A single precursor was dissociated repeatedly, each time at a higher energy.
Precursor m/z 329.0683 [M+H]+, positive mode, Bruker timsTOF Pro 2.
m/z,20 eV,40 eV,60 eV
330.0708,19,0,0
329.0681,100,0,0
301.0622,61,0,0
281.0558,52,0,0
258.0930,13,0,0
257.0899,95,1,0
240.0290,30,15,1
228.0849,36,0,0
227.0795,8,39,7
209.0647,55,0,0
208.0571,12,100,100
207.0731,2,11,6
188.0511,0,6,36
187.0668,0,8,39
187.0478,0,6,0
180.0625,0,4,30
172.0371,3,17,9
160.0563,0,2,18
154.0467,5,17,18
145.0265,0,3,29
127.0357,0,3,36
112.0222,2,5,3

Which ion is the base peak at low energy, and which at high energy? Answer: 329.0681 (C13H12F3N4OS+) and 208.0571 (C11H8F2NO+), respectively.
{"fragments": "240.0290 C11H8F2NOS+, 208.0571 C11H8F2NO+, 188.0511 C11H7FNO+, 180.0625 C10H8F2N+, 172.0371 C8H5F3N+, 154.0467 C8H6F2N+, 145.0265 C7H4F3+, 127.0357 C7H5F2+", "formula": "C13H11F3N4OS", "smiles": "O=C1C(Sc2cnn[nH]2)CCN1c1ccccc1C(F)(F)F"}
